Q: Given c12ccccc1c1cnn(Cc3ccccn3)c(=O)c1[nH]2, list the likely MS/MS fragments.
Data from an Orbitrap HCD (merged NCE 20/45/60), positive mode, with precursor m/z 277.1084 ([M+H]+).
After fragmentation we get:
strong (>30%): 277.108 [C16H13N4O+] 110.060 171.055
medium (5-30%): 107.060 143.060 65.038 92.049 [C6H6N+] 116.049 260.082 [C16H10N3O+] 232.087
weak (<5%): 134.060 93.057 [C6H7N+] 142.053 80.049 [C5H6N+] 259.074 [C16H9N3O+]
